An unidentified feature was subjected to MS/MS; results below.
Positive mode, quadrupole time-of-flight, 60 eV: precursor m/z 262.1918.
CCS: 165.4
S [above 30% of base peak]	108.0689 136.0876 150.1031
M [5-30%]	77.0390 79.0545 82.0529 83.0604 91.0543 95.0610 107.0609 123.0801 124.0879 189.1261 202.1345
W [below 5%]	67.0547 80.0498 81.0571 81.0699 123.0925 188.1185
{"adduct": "[M+H]+", "formula": "C15H23N3O", "smiles": "Cc1cc(N2CCC3(CCOCC3)C2C)nc(C)n1"}
